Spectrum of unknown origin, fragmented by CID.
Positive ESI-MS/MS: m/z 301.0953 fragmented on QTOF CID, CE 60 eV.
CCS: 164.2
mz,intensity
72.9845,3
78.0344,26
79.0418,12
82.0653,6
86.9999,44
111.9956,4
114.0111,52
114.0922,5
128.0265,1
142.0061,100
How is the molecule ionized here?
[M+H]+
Neutral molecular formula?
C13H17ClN2O4
What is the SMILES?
COCC1(C(=O)O)CCCN1C(=O)c1cc(Cl)cn1C
Structure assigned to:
1-(4-chloro-1-methyl-1H-pyrrole-2-carbonyl)-2-(methoxymethyl)pyrrolidine-2-carboxylic acid
